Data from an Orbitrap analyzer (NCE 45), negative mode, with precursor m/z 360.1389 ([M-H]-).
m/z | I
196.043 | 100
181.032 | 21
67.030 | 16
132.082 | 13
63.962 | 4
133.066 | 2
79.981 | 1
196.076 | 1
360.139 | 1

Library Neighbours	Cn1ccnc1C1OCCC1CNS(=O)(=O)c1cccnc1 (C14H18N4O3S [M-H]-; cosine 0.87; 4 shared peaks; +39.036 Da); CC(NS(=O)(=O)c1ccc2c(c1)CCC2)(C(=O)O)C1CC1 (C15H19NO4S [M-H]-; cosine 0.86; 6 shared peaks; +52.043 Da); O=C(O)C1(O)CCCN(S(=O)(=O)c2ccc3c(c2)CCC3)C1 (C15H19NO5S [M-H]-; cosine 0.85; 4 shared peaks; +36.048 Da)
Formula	C18H23N3O3S
Fragments	196.043 C9H10NO2S-, 181.032 C9H9O2S-, 132.082 C9H10N-, 67.030 C3H3N2-, 63.962 O2S-
Groups	alcohol; sulfonamide; benzene ring; pyrazole
Smiles	O=S(=O)(NC1CC(Cn2cccn2)CC1O)c1cccc(C2CC2)c1
